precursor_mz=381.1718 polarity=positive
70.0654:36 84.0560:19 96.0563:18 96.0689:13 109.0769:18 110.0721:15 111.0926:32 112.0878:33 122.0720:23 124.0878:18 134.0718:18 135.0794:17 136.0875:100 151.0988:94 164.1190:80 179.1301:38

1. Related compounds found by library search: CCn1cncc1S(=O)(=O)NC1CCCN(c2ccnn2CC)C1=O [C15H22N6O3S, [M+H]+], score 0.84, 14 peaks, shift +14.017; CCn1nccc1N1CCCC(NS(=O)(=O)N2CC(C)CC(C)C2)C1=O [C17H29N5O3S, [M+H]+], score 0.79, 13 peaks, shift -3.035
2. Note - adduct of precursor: [M+H]+
3. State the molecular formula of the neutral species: C16H24N6O3S
4. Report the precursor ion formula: C16H25N6O3S+
5. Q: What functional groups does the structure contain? lactam; sulfonamide; imidazole; pyrazole
6. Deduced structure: CCn1nccc1N1CCCC(NS(=O)(=O)c2c[nH]c(C(C)C)n2)C1=O
7. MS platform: Bruker timsTOF Pro 2
8. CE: 60 eV
9. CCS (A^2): 188.0
